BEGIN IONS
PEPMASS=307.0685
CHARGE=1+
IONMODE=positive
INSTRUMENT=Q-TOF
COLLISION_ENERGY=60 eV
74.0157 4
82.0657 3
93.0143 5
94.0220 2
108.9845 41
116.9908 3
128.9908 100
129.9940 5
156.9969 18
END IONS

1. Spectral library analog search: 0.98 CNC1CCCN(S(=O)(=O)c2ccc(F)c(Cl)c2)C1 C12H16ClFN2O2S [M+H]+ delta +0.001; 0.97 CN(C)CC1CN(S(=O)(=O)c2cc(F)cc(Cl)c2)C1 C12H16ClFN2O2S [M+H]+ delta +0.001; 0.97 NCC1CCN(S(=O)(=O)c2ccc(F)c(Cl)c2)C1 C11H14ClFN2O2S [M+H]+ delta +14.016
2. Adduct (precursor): [M+H]+
3. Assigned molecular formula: C12H16ClFN2O2S
4. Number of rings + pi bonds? 5
5. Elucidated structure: c1ccc(Cl)c(F)c1S(=O)(=O)N1CCC(NC)CC1
6. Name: 1-(3-chloro-2-fluorobenzenesulfonyl)-N-methylpiperidin-4-amine
